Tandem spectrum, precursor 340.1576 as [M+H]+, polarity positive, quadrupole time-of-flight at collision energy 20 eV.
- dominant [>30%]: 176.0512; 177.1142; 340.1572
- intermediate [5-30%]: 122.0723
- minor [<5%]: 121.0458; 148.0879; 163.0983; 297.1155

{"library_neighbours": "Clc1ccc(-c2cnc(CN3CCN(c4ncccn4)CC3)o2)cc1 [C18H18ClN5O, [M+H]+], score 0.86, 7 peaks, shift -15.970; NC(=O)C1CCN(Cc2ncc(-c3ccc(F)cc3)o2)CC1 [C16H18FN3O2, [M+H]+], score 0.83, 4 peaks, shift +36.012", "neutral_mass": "339.1495", "formula": "C18H18FN5O", "precursor_ion": "C18H19FN5O+", "smiles": "Fc1cccc(-c2cnc(CN3CCN(c4ncccn4)CC3)o2)c1"}
